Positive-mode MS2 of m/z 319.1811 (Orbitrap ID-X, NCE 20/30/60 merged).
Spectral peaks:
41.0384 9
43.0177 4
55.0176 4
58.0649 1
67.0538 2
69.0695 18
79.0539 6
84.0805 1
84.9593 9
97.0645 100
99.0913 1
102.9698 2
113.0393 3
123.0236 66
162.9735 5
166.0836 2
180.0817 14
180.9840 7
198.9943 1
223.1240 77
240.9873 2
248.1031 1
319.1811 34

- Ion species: [M+H]+
- Which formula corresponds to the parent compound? C18H23FN2O2
- Deduced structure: CC1(C)CC1C(=O)N1CCCN(C(=O)c2ccc(F)cc2)CC1
